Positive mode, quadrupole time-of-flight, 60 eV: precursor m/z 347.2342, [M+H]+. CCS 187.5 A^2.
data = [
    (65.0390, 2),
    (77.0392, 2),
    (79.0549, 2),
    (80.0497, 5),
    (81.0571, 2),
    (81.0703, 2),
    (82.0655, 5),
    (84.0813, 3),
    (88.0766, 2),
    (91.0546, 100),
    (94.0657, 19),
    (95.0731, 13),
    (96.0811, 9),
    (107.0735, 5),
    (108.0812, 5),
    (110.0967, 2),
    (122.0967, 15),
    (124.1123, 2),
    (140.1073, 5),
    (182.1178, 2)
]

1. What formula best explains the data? C20H30N2O3
2. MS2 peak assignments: 122.0967 C8H12N+, 108.0812 C7H10N+, 96.0811 C6H10N+, 95.0731 C6H9N+, 94.0657 C6H8N+, 91.0546 C7H7+, 82.0655 C5H8N+, 80.0497 C5H6N+
3. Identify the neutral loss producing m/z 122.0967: C12H19NO3
4. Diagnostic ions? 91.0546 = benzyl/tropylium; 84.0813 = tetrahydropyridinium (piperidine type)
5. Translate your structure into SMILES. COC(=O)C(C)N1CCC2(CC1)CN(Cc1ccccc1)CC(C)O2
